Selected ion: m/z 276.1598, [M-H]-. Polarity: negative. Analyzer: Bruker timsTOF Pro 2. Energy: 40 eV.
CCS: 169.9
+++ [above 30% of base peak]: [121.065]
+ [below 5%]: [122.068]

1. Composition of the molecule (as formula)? C16H23NO3
2. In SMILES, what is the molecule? Cc1ccc(C)c(OCCN2CCCC(C(=O)O)C2)c1
